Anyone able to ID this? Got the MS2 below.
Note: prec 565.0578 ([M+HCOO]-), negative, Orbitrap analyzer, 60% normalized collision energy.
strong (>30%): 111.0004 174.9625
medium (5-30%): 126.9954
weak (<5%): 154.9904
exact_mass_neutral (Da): 520.0595. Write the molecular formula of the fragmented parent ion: C21H18ClF4N4O6S-. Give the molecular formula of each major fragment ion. 174.9625 C6H4ClO2S-, 111.0004 C6H4Cl-. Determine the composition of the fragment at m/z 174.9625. C6H4ClO2S-. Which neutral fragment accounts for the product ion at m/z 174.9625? C15H14F4N4O4. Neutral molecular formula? C20H17ClF4N4O4S. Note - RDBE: 12. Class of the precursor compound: Organoheterocyclic compounds > Azoles > Oxadiazoles. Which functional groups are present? amide; sulfonamide; benzene ring; trifluoromethyl; aryl fluoride; aryl chloride. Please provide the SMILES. NC(=O)C(CCC(F)(F)F)N(Cc1ccc(-c2ncon2)cc1F)S(=O)(=O)c1ccc(Cl)cc1. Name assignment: Avagacestat.
